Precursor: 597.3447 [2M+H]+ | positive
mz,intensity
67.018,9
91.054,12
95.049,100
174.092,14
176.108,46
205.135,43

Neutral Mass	298.1681
Formula	C18H22N2O2
Smiles	C(=O)(C=C1CCC1)NCC1CC(=O)N(C)C1c1ccccc1
Instrument	Bruker timsTOF Pro 2
Collision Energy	60 eV
Ccs	253.4
